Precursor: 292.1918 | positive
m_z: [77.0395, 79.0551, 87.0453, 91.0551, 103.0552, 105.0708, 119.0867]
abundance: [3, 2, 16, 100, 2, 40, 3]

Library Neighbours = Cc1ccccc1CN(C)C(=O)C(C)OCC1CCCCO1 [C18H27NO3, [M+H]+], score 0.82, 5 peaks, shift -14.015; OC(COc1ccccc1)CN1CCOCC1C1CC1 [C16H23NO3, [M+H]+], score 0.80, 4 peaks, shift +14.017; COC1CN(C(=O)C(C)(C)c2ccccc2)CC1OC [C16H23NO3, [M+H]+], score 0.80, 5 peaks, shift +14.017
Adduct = [M+H]+
Formula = C17H25NO3
Fragments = 119.0867 C9H11+; 87.0453 C4H7O2+
Smiles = CCC(CC)(CNC(=O)C1COCCO1)c1ccccc1
Instrument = Bruker timsTOF Pro 2
Collision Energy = 40 eV
Ccs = 167.9
